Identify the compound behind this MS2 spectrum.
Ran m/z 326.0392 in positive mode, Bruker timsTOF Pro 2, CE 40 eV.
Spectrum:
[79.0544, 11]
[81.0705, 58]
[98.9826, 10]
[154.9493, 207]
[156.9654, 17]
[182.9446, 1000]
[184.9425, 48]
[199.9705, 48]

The [M+H]+ assignment implies a neutral mass of 326.0392 - 1.0073 = 325.0319 Da.
The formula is C14H16BrNO3 (+1.7 ppm, RDBE 7).
Top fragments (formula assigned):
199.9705 C7H7BrNO+, loss of C7H10O2
182.9446 C7H4BrO+, loss of C7H13NO2
154.9493 C6H4Br+, loss of C8H13NO3
81.0705 C6H9+, loss of C8H8BrNO3
For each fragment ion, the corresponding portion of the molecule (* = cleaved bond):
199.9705 *NC(=O)c1ccccc1Br
182.9446 *C(=O)c1ccccc1Br
154.9493 *c1ccccc1Br
81.0705 *C1CCC(*)CC1
We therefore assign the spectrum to O=C(NC1CCC(C(=O)O)CC1)c1ccccc1Br, a compound of formula C14H16BrNO3.
